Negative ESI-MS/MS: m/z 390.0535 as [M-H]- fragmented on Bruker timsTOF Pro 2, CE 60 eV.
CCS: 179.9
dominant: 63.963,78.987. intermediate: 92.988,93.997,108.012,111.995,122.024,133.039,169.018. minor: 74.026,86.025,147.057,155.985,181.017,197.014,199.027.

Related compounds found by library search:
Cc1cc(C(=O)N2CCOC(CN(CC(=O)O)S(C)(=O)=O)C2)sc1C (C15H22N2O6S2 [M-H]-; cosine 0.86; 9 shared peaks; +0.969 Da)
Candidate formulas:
C14H18ClN3O6S (+0.7 ppm), C16H16ClF2NO6 (-6.8 ppm), C12H11F2N5O8 (+8.2 ppm), C25H10FNO3 (-9.4 ppm), C19H18ClNO4S (-9.5 ppm); 193 CHNOPSFCl formulas within 10 ppm
So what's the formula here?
C14H18ClN3O6S
Structurally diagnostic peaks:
74.026 = glycinate
SMILES:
CS(=O)(=O)N(CC(=O)O)CC1CN(C(=O)c2ccc(Cl)cn2)CCO1
